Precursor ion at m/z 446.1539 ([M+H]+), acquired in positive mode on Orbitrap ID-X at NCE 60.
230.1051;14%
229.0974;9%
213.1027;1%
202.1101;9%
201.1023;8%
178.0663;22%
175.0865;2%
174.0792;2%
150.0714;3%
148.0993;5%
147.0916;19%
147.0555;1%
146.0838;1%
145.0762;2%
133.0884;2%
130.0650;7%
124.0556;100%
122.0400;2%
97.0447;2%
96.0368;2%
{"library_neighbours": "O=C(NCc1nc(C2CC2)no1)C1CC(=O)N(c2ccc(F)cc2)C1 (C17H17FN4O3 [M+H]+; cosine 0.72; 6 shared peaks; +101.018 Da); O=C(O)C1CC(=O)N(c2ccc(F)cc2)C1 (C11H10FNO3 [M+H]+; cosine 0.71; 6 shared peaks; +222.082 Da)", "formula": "C22H24FN3O4S", "fragments": "230.1051 C13H14N2O2+, 202.1101 C12H14N2O+, 178.0663 C10H9FNO+, 147.0916 C9H11N2+, 124.0556 C7H7FN+", "smiles": "CCS(=O)(=O)N1CCCc2cc(NC(=O)C3CC(=O)N(c4ccc(F)cc4)C3)ccc21"}
